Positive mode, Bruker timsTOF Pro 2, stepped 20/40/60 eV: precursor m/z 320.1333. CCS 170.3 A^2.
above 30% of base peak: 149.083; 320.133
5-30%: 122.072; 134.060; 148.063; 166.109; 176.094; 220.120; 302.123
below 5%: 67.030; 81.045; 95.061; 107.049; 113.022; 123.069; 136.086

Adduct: [M+H]+
Formula: C12H16F3N5O2
Groups: amide; pyrazole; trifluoromethyl
Smiles: CCc1nn(C)c2[nH]nc(NC(=O)CCOCC(F)(F)F)c12
